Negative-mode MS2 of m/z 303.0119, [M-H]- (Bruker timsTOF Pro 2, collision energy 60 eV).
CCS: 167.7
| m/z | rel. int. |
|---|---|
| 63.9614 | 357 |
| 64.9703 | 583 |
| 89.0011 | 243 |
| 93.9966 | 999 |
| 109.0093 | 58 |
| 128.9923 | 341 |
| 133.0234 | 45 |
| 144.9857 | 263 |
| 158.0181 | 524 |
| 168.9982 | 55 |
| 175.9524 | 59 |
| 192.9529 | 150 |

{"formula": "C10H10ClFN4O2S", "name": "3-chloro-5-fluoro-N-methyl-N-[(4H-1,2,4-triazol-3-yl)methyl]benzene-1-sulfonamide", "smiles": "CN(Cc1nnc[nH]1)S(=O)(=O)c1cc(F)cc(Cl)c1"}
